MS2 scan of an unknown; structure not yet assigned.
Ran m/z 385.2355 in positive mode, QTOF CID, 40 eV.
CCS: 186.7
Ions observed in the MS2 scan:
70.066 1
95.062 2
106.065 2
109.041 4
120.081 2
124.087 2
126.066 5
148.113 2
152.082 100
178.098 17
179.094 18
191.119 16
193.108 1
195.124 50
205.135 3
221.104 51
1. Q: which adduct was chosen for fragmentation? [M+H]+
2. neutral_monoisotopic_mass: 384.2274
3. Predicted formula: C20H28N6O2
4. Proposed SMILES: COc1ccnc(N2CCN(C(=O)NCC(c3cccnc3)C(C)C)CC2)n1
5. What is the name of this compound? 4-(4-methoxypyrimidin-2-yl)-N-[3-methyl-2-(pyridin-3-yl)butyl]piperazine-1-carboxamide
